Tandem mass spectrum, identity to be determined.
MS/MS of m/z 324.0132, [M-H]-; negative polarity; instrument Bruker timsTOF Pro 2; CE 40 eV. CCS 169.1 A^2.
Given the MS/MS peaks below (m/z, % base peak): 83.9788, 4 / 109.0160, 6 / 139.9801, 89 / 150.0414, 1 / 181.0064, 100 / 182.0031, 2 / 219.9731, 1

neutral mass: 325.0200
precursor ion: C12H8ClFN5OS-
fragments: 181.0064 C5H3N5OS-
formula: C12H9ClFN5OS
rdbe: 10
groups: thioether, benzene ring, aryl fluoride, aryl chloride
smiles: Cc1nn2c(SCc3cc(Cl)ccc3F)nnc2nc1O
name: 3-{[(5-chloro-2-fluorophenyl)methyl]sulfanyl}-6-methyl-[1,2,4]triazolo[4,3-b][1,2,4]triazin-7-ol
